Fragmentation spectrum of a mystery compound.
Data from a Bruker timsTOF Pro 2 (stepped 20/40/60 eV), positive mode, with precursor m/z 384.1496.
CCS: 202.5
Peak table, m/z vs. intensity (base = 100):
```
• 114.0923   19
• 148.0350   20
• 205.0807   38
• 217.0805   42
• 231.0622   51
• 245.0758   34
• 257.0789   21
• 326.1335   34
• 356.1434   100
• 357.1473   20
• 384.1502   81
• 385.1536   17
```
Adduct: [M+H]+
Fragments: 205.0807 C11H13N2S+
Formula: C19H21N5O2S
Smiles: Cc1ccc(-c2csc(NC(=O)c3cn(CC4(C)COC4)nn3)n2)c(C)c1
